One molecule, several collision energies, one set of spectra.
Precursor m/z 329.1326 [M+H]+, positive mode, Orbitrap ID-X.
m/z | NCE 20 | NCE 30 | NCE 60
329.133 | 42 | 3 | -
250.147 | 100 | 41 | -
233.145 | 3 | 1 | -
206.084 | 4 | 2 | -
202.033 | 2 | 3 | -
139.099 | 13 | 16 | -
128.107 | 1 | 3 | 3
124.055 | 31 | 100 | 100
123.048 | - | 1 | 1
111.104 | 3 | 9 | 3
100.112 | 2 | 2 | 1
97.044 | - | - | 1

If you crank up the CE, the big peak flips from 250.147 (C14H19FN2O+) to 124.055 (C7H7FN+).
FORMULA: C15H21FN2O3S
SMILES: CC1CCN(C(=O)CN(c2cccc(F)c2)S(C)(=O)=O)CC1
